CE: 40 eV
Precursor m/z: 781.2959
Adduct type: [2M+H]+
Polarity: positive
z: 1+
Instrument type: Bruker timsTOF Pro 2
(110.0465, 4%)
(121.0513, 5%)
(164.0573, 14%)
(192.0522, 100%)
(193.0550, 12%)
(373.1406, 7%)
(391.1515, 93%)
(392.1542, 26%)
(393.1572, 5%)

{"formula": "C20H18N6O3", "smiles": "Cc1cccc(Oc2cccc(NC(=O)CCc3nc(-c4nnc[nH]4)no3)c2)c1"}
